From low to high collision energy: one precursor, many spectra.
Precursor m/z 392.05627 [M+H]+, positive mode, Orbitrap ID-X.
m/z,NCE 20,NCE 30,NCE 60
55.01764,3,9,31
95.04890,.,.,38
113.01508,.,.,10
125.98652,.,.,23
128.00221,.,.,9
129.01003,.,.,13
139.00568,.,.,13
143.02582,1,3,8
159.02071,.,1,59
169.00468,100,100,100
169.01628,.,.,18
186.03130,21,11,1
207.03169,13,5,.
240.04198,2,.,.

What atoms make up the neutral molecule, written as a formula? C18H15Cl2N3O3
Putative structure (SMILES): COc1cc(C(=O)NCCc2nc(-c3cccc(Cl)c3)no2)ccc1Cl
Substance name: 4-chloro-N-{2-[3-(3-chlorophenyl)-1,2,4-oxadiazol-5-yl]ethyl}-3-methoxybenzamide
